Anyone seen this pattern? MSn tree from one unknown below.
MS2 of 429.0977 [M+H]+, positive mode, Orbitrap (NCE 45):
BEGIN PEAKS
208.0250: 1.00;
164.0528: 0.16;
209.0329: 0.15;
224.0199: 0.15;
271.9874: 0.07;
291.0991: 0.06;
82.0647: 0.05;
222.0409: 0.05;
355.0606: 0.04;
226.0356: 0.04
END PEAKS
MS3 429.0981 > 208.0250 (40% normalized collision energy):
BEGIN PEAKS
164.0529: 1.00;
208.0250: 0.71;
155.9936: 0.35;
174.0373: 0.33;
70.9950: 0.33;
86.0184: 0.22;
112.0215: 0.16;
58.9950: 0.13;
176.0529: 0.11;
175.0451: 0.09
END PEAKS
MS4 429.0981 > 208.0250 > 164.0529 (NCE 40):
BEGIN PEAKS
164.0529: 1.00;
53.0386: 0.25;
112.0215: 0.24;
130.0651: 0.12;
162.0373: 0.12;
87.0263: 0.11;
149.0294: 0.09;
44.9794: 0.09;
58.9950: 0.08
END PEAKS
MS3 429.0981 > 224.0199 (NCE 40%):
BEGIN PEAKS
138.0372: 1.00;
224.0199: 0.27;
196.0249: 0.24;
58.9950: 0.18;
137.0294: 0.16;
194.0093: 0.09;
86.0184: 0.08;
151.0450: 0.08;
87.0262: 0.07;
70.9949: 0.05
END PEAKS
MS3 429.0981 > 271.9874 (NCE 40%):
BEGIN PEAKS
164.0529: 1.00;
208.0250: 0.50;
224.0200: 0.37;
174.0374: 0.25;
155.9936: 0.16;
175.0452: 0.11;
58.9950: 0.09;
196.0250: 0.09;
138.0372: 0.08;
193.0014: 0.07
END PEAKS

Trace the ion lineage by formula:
C18H25N2O4S3+ -(C8H15NO4S)-> C10H10NS2+ -(CS)-> C9H10NS+
C18H25N2O4S3+ -(C8H15NO3S)-> C10H10NOS2+
C18H25N2O4S3+ -(C8H15NO2)-> C10H10NO2S3+
Q: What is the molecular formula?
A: C18H24N2O4S3
Q: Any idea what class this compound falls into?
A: Organoheterocyclic compounds > Piperidines > Piperidinecarboxylic acids and derivatives
Q: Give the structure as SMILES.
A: CCOC(=O)C1CCCN(S(=O)(=O)c2cc(-c3nc(C)c(C)s3)sc2C)C1
Q: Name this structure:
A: ETHYL 1-{[5-(4,5-DIMETHYL-1,3-THIAZOL-2-YL)-2-METHYLTHIOPHEN-3-YL]SULFONYL}PIPERIDINE-3-CARBOXYLATE
